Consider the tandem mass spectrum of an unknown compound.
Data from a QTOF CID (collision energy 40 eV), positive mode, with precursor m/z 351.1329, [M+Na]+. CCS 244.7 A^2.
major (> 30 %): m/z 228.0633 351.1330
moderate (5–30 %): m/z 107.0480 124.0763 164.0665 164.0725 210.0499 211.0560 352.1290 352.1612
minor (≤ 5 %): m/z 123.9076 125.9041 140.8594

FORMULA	C18H20N2O4
SMILES	O=C(O)C1CC2CCC1N2C(=O)CN1C(=O)CCc2ccccc21
